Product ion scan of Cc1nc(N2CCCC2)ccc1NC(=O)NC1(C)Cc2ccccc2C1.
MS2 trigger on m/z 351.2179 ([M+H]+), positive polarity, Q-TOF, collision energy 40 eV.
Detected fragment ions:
│ m/z │ Intensität (%) │ Zuordnung │
│ 162.067 │ 8.5 │ C8H8N3O+ │
│ 178.135 │ 3.6 │ C10H16N3+ │
│ 202.098 │ 9.7 │ C11H12N3O+ │
│ 204.114 │ 100.0 │ C11H14N3O+ │
